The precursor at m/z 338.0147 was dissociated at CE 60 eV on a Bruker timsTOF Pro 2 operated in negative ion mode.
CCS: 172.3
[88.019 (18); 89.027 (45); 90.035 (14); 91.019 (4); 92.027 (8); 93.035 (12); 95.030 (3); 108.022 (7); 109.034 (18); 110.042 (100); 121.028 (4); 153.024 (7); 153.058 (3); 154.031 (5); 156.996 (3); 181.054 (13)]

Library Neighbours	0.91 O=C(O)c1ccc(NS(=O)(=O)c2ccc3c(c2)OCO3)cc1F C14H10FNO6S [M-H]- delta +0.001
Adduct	[M-H]-
Formula	C14H10FNO6S
Fragments	110.042 C6H5FN-; 93.035 C6H5O-; 90.035 C6H4N-; 89.027 C6H3N-; 88.019 C6H2N-
Smiles	c1c(C(=O)O)ccc(NS(=O)(=O)c2ccc3c(c2)OCO3)c1F
Name	4-(1,3-dioxaindane-5-sulfonamido)-3-fluorobenzoic acid
